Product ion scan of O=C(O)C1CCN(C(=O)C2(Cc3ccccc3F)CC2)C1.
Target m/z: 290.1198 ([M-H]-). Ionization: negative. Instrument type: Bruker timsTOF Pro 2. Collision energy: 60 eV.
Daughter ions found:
+++ [over 30%]: 116.0505 [C8H6N-], 144.0458 [C9H6NO-], 157.0533 [C10H7NO-]
++ [5 to 30%]: 75.0240 [C6H3-], 95.0299 [C6H4F-], 131.0386, 142.0660 [C10H8N-], 143.0495 [C10H7O-], 145.0651 [C10H9O-], 170.0614 [C11H8NO-], 172.0782
+ [up to 5%]: 128.0504 [C9H6N-], 130.0431, 154.0655 [C11H8N-], 184.0761 [C12H10NO-]
Ion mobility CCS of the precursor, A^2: 178.4
